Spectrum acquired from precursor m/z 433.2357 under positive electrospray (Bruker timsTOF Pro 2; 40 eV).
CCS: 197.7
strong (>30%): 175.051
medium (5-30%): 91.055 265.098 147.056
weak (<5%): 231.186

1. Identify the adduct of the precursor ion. [M+H]+
2. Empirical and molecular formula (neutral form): C24H28N6O2
3. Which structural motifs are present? amide; methoxy; tertiary amine; benzene ring; piperidine; pyrrolidine
4. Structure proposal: c1cccc(CN2CCC3(CCN(C(=O)c4ccc(OC)c(-n5cnnn5)c4)CC3)C2)c1
